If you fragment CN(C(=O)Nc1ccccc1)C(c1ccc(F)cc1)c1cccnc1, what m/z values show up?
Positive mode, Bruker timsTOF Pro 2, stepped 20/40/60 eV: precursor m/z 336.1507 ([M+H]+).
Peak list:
> 80.050(25) "C5H6N+"
> 136.056(15) "C8H7FN+"
> 185.064(24) "C12H8FN+"
> 186.072(67) "C12H9FN+"
> 187.079(45) "C12H10FN+"
> 188.087(34) "C12H11FN+"
> 217.114(26) "C13H14FN2+"
> 336.152(100) "C20H19FN3O+"
Collision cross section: 186.4
